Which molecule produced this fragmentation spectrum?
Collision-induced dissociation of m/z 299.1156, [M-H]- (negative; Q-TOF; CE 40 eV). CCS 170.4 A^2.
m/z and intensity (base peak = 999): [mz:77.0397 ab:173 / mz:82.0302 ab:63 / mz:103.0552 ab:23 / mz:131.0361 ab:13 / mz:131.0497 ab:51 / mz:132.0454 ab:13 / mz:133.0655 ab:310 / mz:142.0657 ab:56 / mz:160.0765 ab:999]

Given [M-H]-, one obtains M = 299.1156 + 1.0073 = 300.1229 Da.
With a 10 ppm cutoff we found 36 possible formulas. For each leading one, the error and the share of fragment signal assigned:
C12H17FN4O4 -1.7 ppm, 100%
C15H16N4O3 +2.1 ppm, 100%
C13H13FN8 -6.1 ppm, 100%
Candidates C15H16N4O3 and C13H13FN8 share identical fragment coverage; final call C15H16N4O3 (+2.1 ppm, RDBE 10).
Fragment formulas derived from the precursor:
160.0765 C10H10NO-, loss of C5H5N3O2
142.0657 C10H8N-, loss of C5H7N3O3
82.0302 C4H4NO-, loss of C11H11N3O2
77.0397 C6H5-, loss of C9H10N4O3
These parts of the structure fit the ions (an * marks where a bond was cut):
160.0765 *c1ccc(C(=O)N(*)C2CC2)cc1
82.0302 *C(=O)N(*)C1CC1
77.0397 *c1ccc(*)cc1
We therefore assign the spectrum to Cn1cc(CN(C(=O)c2ccc(C(=O)O)cc2)C2CC2)nn1, a compound of formula C15H16N4O3.
